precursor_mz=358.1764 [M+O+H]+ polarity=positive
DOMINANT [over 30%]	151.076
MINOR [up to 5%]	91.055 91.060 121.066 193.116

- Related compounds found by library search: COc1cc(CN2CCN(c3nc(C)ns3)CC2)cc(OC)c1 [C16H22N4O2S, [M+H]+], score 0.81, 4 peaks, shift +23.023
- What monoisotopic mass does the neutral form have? 341.1739
- Which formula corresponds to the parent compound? C19H23N3O3
- Precursor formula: C19H24N3O4+
- Fragmentation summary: 151.076 C9H11O2+, 121.066 C8H9O+, 91.055 C7H7+
- Give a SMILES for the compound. COc1cc(CN2CCC(NC(=O)c3cccnc3)C2)cc(OC)c1
- Record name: N-{1-[(3,5-dimethoxyphenyl)methyl]pyrrolidin-3-yl}pyridine-3-carboxamide
- Instrument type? Bruker timsTOF Pro 2
- Collision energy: 40 eV
- CCS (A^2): 190.1
